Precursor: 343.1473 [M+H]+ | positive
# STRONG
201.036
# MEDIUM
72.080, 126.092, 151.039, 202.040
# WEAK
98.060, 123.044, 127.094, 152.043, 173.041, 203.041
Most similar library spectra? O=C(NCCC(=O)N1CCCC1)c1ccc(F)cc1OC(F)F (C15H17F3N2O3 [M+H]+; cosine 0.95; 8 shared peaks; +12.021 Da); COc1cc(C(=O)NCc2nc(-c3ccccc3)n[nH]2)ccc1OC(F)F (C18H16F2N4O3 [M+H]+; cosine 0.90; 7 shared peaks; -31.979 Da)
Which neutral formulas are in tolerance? C16H20F2N2O4 (+2.7 ppm), C17H27O3PS (-5.3 ppm), C19H19FN2O3 (+6.0 ppm), C11H19ClN10O (-9.2 ppm); 66 CHNOPSFCl formulas within 10 ppm
Predicted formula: C16H20F2N2O4
Name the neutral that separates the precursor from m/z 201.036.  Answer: C7H14N2O
Top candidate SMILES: C(CC(=O)N1CCCC1)NC(=O)c1ccc(OC(F)F)c(OC)c1
Instrument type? Bruker timsTOF Pro 2
CE: 40 eV
CCS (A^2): 184.8
